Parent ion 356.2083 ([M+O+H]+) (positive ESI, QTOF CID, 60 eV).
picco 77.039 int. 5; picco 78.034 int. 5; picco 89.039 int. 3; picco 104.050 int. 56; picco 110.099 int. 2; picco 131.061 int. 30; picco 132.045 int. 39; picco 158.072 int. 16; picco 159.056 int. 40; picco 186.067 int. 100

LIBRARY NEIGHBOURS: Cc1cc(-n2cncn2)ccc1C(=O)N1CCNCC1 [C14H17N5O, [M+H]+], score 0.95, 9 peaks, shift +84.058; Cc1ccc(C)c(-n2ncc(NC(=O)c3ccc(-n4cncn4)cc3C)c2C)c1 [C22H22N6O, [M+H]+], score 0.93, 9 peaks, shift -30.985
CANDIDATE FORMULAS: C19H25N5O (+0.6 ppm), C15H30FNO6 (+1.2 ppm), C14H25F4N5 (+4.4 ppm), C14H31FN3O3P (-7.7 ppm); 22 CHNOPSFCl formulas within 10 ppm
FORMULA: C19H25N5O
NAME: 1-[3-methyl-4-(1H-1,2,4-triazol-1-yl)benzoyl]-4-(pyrrolidin-1-yl)piperidine
SMILES: Cc1cc(C(=O)N2CCC(N3CCCC3)CC2)ccc1-n1cncn1
